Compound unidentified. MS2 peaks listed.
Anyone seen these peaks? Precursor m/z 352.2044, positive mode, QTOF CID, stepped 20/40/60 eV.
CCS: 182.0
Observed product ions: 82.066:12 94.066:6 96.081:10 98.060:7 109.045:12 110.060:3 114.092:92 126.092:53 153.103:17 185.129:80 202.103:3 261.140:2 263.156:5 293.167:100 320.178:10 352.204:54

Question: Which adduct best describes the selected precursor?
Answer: [M+H]+
Question: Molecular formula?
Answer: C18H26FN3O3
Question: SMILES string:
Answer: CNC(=O)C1(COC)CCCN1CC(=O)N(C)Cc1ccccc1F
